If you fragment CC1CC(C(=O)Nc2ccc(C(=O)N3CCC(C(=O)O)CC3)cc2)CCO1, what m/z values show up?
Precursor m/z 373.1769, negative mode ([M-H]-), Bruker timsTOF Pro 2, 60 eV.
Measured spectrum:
strong (>30%): 92.051 128.072
medium (5-30%): 201.103
weak (<5%): 134.063
CCS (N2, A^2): 225.7
